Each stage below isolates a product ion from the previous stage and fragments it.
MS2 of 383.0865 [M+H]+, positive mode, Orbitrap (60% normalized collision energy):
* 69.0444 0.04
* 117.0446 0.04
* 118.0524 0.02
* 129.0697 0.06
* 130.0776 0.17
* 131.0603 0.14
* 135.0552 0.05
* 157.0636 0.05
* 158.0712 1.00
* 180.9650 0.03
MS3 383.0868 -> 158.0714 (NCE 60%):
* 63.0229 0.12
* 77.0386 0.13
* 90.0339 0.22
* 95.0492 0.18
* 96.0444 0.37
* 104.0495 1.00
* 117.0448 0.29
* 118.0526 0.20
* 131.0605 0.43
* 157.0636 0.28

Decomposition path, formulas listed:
C19H20BrN4+ -(C10H12BrN)-> C9H8N3+
Formula: C19H19BrN4
Smiles: Brc1cccc(C2(CNC(c3cccnc3)c3ncc[nH]3)CC2)c1
